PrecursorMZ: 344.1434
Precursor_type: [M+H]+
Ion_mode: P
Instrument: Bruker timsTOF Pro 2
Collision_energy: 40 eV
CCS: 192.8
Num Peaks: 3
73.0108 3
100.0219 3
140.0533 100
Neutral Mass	343.1354
Precursor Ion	C18H22N3O2S+
Fragments	140.0533 C7H10NS+
Formula	C18H21N3O2S
Rdbe	10
Groups	amide; benzene ring; thiazole
Smiles	Cc1cnc(C(C)(C)NC(=O)c2ccc(C(=O)NC3CC3)cc2)s1
Name	N1-cyclopropyl-N4-[2-(5-methyl-1,3-thiazol-2-yl)propan-2-yl]benzene-1,4-dicarboxamide
